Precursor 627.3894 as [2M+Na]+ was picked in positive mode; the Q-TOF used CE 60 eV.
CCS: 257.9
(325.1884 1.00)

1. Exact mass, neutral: 302.1994
2. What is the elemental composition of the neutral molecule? C18H26N2O2
3. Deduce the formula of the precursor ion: C36H52N4NaO4+
4. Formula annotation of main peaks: 325.1884 C18H26N2NaO2+
